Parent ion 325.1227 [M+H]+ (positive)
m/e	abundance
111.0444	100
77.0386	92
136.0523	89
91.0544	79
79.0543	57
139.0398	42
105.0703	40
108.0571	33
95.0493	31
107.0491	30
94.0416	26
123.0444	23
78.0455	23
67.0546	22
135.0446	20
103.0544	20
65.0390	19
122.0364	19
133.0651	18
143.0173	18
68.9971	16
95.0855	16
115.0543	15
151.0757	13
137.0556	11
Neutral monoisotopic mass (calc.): 324.1144. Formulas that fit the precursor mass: C20H17FO3 (-2.3 ppm), C15H20N2O4S (+3.2 ppm), C18H17ClN4 (+3.9 ppm), C9H21N6O3PS (+6.4 ppm); 61 CHNOPSFCl formulas within 10 ppm. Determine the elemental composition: C15H20N2O4S. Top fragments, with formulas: 151.0757 C9H11O2+; 133.0651 C9H9O+; 115.0543 C9H7+; 105.0703 C8H9+; 103.0544 C8H7+; 77.0386 C6H5+. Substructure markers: 77.0386 = phenyl. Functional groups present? benzene ring, imidazole. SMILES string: CCOc1cc(S(=O)(=O)n2ccnc2C)c(OCC)cc1C. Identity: 1-(2,5-diethoxy-4-methylbenzenesulfonyl)-2-methyl-1H-imidazole. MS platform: Bruker timsTOF Pro 2. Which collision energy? 60 eV. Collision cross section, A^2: 174.3.
